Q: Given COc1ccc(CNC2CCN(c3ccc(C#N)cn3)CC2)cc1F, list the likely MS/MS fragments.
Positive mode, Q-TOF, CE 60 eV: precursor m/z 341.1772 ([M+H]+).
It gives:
SHORT [up to 5%]: 83.029. MEDIUM [5 to 30%]: 91.054,96.037,105.034,109.045,124.031. TALL [over 30%]: 77.039,139.056.
